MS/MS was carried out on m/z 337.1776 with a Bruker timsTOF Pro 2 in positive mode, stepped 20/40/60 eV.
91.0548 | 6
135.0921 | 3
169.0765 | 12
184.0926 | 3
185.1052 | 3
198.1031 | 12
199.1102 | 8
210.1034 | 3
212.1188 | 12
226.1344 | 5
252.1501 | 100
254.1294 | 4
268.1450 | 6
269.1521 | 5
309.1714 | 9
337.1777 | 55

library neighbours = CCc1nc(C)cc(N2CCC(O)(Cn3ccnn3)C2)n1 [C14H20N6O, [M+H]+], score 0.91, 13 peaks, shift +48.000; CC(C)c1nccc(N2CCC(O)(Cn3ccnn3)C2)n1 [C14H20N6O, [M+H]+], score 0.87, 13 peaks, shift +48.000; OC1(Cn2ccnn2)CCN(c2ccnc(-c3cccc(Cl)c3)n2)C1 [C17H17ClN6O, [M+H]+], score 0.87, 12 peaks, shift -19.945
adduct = [M+H]+
formula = C18H20N6O
fragments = 252.1501 C16H18N3+, 198.1031 C12H12N3+, 169.0765 C11H9N2+
diagnostic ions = 91.0548 = benzyl/tropylium
smiles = OC1(Cn2ccnn2)CCN(c2ccnc(Cc3ccccc3)n2)C1
